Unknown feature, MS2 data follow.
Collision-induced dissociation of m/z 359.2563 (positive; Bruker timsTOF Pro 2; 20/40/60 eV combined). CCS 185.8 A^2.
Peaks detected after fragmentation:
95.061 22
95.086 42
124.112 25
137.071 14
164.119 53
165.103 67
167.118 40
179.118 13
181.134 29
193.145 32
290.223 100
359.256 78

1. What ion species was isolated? [M+H]+
2. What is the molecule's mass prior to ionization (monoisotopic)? 358.2481
3. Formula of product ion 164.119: C9H14N3+
4. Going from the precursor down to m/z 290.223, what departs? C2H3N3
5. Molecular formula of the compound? C19H30N6O
6. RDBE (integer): 8
7. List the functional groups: secondary amine; pyrazole
8. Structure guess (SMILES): Cn1nccc1C1OCCCC1CNC(c1nnc[nH]1)C1CCCCC1
